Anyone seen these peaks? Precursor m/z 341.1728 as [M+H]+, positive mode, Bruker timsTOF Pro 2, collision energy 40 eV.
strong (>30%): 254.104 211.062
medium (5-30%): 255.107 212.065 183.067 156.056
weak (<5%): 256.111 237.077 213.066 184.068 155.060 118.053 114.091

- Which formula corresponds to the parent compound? C17H20N6O2
- Structure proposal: N#Cc1cnn(-c2ccc(C(=O)NCCN3CCOCC3)cc2)c1N
